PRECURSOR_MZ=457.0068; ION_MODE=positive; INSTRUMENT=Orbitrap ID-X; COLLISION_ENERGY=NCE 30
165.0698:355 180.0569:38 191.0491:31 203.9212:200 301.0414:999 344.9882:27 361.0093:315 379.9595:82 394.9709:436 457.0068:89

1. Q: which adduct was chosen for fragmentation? [M+H]+
2. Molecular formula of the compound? C17H15BrClFN4O3
3. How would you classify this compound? Benzimidazoles
4. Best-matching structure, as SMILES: Cn1cnc2c(F)c(Nc3ccc(Br)cc3Cl)c(C(=O)NOCCO)cc21
5. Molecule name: Selumetinib
